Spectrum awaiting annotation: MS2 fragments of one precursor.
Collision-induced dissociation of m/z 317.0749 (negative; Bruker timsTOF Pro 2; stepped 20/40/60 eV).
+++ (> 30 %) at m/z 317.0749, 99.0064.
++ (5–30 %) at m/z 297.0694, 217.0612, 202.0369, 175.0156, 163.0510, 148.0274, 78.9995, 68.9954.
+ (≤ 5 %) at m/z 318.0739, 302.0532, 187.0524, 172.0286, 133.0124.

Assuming [M-H]-, what neutral mass results? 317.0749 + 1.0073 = 318.0822 Da.
Formula: C13H13F3N2O4, -1.8 ppm, RDBE 7 (one of 75 candidates at 10 ppm).
Key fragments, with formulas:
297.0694 C13H11F2N2O4-, loss of hydrogen fluoride (FH)
217.0612 C11H9N2O3-, loss of C2H3F3O
163.0510 C8H7N2O2-, loss of C5H5F3O2
148.0274 C7H4N2O2-, loss of C6H8F3O2
99.0064 C2H2F3O-, loss of C11H10N2O3
78.9995 C2HF2O-, loss of C11H11FN2O3
68.9954 CF3-, loss of C12H12N2O4
Fragment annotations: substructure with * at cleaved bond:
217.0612 *CCC(=O)Nc1ccc2c(c1)oc(=O)n2C
163.0510 *Nc1ccc2c(c1)oc(=O)n2C
148.0274 *Nc1ccc2c(c1)oc(=O)n2*
99.0064 *OCC(F)(F)F
Conclusion: N-(3-methyl-2-oxo-2,3-dihydro-1,3-benzoxazol-6-yl)-3-(2,2,2-trifluoroethoxy)propanamide, C13H13F3N2O4, Cn1c(=O)oc2cc(NC(=O)CCOCC(F)(F)F)ccc21.
